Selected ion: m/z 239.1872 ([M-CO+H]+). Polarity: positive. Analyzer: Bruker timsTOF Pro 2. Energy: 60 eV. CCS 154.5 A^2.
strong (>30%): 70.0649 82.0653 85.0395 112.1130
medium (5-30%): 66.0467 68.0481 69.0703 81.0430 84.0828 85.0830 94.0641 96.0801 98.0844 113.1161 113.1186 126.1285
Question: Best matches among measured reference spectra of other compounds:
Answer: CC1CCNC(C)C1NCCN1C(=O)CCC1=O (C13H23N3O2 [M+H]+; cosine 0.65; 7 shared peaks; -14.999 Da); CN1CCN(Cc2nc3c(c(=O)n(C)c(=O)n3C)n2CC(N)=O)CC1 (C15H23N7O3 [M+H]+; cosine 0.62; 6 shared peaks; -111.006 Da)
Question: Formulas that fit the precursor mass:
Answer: C13H22N4O2 (+2.1 ppm), C11H27N2O3P (-4.1 ppm), C12H26O6 (+7.1 ppm); 6 CHNOPSFCl formulas within 10 ppm
Question: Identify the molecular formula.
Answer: C13H22N4O2
Question: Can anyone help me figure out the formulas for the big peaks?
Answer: 85.0395 C3H5N2O+; 82.0653 C5H8N+; 70.0649 C4H8N+
Question: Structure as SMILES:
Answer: C1CCNC(=O)C(CC(C)C)N1Cc1nnc(C)o1
